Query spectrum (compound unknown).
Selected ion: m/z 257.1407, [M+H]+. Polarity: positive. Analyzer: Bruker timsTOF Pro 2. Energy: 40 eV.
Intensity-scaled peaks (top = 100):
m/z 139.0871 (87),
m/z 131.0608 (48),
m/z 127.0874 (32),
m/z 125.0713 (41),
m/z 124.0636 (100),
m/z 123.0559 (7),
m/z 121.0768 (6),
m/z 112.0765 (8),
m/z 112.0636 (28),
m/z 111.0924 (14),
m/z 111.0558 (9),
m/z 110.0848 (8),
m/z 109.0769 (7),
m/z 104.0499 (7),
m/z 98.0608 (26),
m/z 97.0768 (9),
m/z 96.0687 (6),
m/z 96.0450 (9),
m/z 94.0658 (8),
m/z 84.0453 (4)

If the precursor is [M+H]+, then M = 257.1407 - 1.0073 = 256.1334 Da.
My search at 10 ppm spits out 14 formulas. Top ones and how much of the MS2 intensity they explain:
C11H17FN4O2 -0.5 ppm, 90%
C12H21N2O2P -2.5 ppm, 90%
C14H16N4O +4.0 ppm, 100%
C11H20N4OS -9.2 ppm, 90%
Top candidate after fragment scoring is C14H16N4O at +4.0 ppm with RDBE 9.
Explained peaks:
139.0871 C7H11N2O+, loss of C7H6N2
131.0608 C8H7N2+, loss of C6H10N2O
127.0874 C6H11N2O+, loss of C8H6N2
125.0713 C6H9N2O+, loss of C8H8N2
124.0636 C6H8N2O+, loss of C8H9N2
112.0636 C5H8N2O+, loss of C9H9N2
111.0924 C6H11N2+, loss of C8H6N2O
111.0558 C5H7N2O+, loss of C9H10N2
96.0450 C5H6NO+, loss of C9H11N3
Q: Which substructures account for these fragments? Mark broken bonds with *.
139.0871 *Cc1c(C)nn(C)c1OC
131.0608 *CNc1ccc(C#N)cc1
127.0874 *c1c(C)nn(C)c1OC
125.0713 *c1c(C)nn(C)c1OC
Result: 4-{[(5-methoxy-1,3-dimethyl-1H-pyrazol-4-yl)methyl]amino}benzonitrile | C14H16N4O | C(Nc1ccc(C#N)cc1)c1c(C)nn(C)c1OC
